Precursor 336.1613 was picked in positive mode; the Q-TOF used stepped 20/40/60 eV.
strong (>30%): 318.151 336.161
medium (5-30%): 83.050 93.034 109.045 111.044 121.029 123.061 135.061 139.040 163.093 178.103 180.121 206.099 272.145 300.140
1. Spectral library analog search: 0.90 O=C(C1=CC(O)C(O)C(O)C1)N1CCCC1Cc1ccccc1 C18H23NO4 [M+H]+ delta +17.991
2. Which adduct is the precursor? [M+H]+
3. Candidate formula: C18H22FNO4
4. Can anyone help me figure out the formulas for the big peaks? 318.151 C18H21FNO3+; 300.140 C18H19FNO2+; 206.099 C12H13FNO+; 178.103 C11H13FN+; 163.093 C11H12F+; 135.061 C9H8F+; 109.045 C7H6F+; 83.050 C5H7O+
5. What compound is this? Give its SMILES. CC1CCN(C(=O)C2=CC(O)C(O)C(O)C2)C1c1cccc(F)c1
